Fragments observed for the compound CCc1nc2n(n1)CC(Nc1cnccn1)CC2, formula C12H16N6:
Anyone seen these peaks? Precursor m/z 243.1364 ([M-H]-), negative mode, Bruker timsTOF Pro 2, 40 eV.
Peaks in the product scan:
Large (>30%)	94.041 [C4H4N3-]	110.072 [C5H8N3-]
Medium (5-30%)	93.047 [C5H5N2-]	109.064 [C5H7N3-]	122.072 [C6H8N3-]	134.072 [C7H8N3-]	148.088 [C8H10N3-]	241.121
